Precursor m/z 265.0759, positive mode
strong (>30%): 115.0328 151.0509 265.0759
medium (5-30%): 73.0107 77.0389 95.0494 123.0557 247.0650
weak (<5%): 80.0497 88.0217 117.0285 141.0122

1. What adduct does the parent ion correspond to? [M+H]+
2. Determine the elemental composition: C11H12N4O2S
3. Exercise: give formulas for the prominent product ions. 247.0650 C11H11N4OS+; 151.0509 C7H7N2O2+; 123.0557 C6H7N2O+; 115.0328 C4H7N2S+
4. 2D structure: Cc1cnc(NC(=O)c2c(C)c(C)n[nH]c2=O)s1
5. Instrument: Bruker timsTOF Pro 2
6. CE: 20/40/60 eV combined
7. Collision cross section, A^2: 153.5
